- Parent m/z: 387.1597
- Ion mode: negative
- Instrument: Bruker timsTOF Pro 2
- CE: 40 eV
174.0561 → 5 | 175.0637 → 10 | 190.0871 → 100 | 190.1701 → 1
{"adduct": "[M-H]-", "formula": "C20H25ClN4O2", "smiles": "CC(C)(C)c1ccc(O)c(NC(=O)c2nc(N3CCCCC3)ncc2Cl)c1"}
